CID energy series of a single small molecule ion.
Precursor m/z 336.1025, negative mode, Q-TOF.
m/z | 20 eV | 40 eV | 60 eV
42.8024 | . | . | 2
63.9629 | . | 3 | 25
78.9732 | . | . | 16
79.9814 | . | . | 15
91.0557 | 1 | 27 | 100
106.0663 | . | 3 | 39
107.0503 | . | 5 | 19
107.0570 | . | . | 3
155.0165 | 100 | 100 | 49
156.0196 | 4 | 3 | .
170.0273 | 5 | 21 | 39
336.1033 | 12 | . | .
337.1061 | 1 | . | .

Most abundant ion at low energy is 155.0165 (C7H7O2S-); at high energy it is 91.0557 (C7H7-).
- Precursor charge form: [M-H]-
- Determine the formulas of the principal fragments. 170.0273 C7H8NO2S-; 155.0165 C7H7O2S-; 106.0663 C7H8N-; 91.0557 C7H7-; 79.9814 H2NO2S-; 78.9732 HNO2S-; 63.9629 O2S-
- Which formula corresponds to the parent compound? C15H19N3O4S
- Top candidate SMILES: Cc1ccc(S(=O)(=O)NC(C(=O)O)c2c(C)nn(C)c2C)cc1
